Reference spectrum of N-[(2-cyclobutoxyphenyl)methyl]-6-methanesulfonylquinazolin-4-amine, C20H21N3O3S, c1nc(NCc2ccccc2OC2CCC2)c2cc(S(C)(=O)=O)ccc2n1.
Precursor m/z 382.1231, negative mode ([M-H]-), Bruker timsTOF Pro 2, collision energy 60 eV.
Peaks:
above 30% of base peak | 118.0306	143.0491
5-30% | 93.0355	115.0304	141.0335	169.0637	193.0070	194.0144	220.0190	222.0347	231.0804	246.0677	247.0745	248.0820
below 5% | 63.9631	78.9858	129.0460	142.0431	159.0434	220.0869
CCS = 191.9
